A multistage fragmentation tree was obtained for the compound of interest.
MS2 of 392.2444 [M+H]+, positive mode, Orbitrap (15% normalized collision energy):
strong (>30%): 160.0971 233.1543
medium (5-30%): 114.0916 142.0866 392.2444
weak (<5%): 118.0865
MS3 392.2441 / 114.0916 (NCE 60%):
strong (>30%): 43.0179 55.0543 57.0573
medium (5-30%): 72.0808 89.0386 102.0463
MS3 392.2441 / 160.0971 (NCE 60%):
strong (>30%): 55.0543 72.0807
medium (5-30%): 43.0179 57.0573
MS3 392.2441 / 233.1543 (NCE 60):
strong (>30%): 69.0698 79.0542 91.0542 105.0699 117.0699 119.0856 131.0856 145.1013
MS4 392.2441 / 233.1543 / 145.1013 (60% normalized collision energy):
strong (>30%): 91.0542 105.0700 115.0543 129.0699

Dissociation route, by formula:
C22H34NO5+, minus C16H22O4 gives C6H12NO+
C22H34NO5+, minus C15H20O2 gives C7H14NO3+
C22H34NO5+, minus C7H13NO3 gives C15H21O2+, minus C4H8O2 gives C11H13+
Formula	C22H33NO5
Class	Organoheterocyclic compounds / Naphthofurans
Np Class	Terpenoids; Sesquiterpenoids; Drimane sesquiterpenoids
Smiles	CC(=O)NC(C(=O)OC1CCC(C)(C)C2CC=C3C(=O)OCC3C12C)C(C)C
Name	Berkedrimane A
Reported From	Penicillium solitum
